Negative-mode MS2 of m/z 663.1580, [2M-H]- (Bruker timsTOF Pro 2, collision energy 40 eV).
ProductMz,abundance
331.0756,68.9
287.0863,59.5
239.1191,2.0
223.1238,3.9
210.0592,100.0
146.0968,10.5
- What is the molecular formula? C16H16N2O4S
- Label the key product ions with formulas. 331.0756 C16H15N2O4S-, 287.0863 C15H15N2O2S-, 210.0592 C10H12NO2S-, 146.0968 C10H12N-
- Inferred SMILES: CC1(C)CN(S(=O)(=O)c2cc(C(=O)O)ccn2)c2ccccc21
- Molecule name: 2-[(3,3-dimethyl-2,3-dihydro-1H-indol-1-yl)sulfonyl]pyridine-4-carboxylic acid
